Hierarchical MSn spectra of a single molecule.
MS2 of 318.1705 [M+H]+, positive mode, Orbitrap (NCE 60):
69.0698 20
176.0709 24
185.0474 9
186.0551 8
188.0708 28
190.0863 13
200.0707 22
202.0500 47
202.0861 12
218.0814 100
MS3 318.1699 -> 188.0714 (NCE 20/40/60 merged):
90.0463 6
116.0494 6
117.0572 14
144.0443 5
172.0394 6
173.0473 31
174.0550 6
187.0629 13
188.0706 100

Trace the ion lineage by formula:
C18H24NO4+ -(C7H14O2)-> C11H10NO2+
Q: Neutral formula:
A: C18H23NO4
Q: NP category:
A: Alkaloids / Anthranilic acid alkaloids
Q: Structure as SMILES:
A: COc1c2c(nc3occc13)C(CC=C(C)C)(OC)C(O)CC2
Q: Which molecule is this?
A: Haplophyllidine
